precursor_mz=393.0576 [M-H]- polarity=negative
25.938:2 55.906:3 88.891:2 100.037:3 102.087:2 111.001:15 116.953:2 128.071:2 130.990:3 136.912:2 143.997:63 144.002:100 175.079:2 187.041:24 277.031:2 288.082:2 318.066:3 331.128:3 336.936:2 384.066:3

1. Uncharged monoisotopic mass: 394.0651
2. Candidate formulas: C19H17Cl2FN2O2 (-0.6 ppm), C15H9F3N6O4 (+2.9 ppm), C11H20F2N2O7S2 (-7.9 ppm), C17H18F4O2S2 (-9.0 ppm); 219 CHNOPSFCl formulas within 10 ppm
3. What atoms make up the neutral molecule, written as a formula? C19H17Cl2FN2O2
4. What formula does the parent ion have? C19H16Cl2FN2O2-
5. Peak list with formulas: 144.002 C6H4ClFN-; 111.001 C6H4Cl-
6. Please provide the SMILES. O=C(Nc1ccc(F)c(Cl)c1)C1CCN(C(=O)c2ccc(Cl)cc2)CC1
7. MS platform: Bruker timsTOF Pro 2
8. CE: 60 eV
9. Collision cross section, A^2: 207.4
